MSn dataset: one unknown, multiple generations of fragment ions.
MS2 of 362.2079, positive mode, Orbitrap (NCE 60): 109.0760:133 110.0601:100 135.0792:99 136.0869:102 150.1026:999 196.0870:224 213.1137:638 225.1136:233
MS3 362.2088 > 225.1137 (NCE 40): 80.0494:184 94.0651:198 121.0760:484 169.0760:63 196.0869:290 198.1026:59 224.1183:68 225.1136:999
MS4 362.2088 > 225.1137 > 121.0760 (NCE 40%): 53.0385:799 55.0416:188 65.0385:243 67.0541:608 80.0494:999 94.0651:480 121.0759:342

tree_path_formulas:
C20H24N7+ -(C7H11N3)-> C13H13N4+ -(C6H4N2)-> C7H9N2+
1. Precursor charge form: [M+H]+
2. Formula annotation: C20H23N7
3. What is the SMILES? Cc1nc(C2CCCN(c3nc(-c4cccnc4)nc4c3CCC4)C2)n[nH]1
